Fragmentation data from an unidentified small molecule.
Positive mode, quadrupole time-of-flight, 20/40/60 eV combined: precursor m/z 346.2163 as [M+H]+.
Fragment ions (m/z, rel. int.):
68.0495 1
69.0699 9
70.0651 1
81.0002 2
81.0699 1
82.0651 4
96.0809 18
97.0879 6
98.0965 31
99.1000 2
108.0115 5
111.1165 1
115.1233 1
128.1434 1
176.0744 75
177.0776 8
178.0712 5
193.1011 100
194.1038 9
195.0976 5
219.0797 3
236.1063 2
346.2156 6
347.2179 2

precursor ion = C16H32N3O3S+
formula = C16H31N3O3S
rdbe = 3
smiles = CC1CN(S(C)(=O)=O)CCC1NC(=O)NC1CCCCCCC1
